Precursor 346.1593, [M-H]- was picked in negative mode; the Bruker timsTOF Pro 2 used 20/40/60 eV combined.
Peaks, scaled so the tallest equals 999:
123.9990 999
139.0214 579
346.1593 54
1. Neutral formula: C18H25N3O2S
2. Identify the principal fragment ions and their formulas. 139.0214 C7H7OS-
3. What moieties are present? amide; methoxy; thioether; benzene ring; pyrazole
4. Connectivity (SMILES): COc1ccc(SC(C)C(=O)Nc2c(C)nn(C(C)C)c2C)cc1
5. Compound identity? N-[3,5-dimethyl-1-(propan-2-yl)-1H-pyrazol-4-yl]-2-[(4-methoxyphenyl)sulfanyl]propanamide
